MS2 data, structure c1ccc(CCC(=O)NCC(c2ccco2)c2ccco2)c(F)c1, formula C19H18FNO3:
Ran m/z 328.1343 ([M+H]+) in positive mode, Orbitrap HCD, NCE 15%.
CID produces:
93.033(0.03) (C6H5O+), 110.060(0.13) (C6H8NO+), 161.060(1.00) (C10H9O2+), 168.082(0.47) (C9H11FNO+), 178.086(0.02) (C10H12NO2+), 260.109(0.12) (C15H15FNO2+), 328.135(0.04) (C19H19FNO3+)
